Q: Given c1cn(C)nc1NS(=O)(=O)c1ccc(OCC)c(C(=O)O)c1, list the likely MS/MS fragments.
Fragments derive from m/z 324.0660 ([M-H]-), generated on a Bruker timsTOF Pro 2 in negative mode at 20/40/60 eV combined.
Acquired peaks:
**>30%** 141.001 [C6H5O2S-],236.050 [C10H10N3O2S-],252.045 [C10H10N3O3S-]
**5-30%** 76.032 [C6H4-],81.033,92.027,93.034 [C6H5O-],96.057 [C4H6N3-],105.034 [C7H5O-],108.022,121.029 [C7H5O2-],139.994 [C4H2N3OS-],155.988,156.012 [C6H6NO2S-],168.996 [C7H5O3S-],185.028 [C8H9O3S-],280.076 [C12H14N3O3S-]
**<5%** 77.040 [C6H5-],159.011 [C6H7O3S-],160.018 [C4H6N3O2S-]
CCS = 233.8
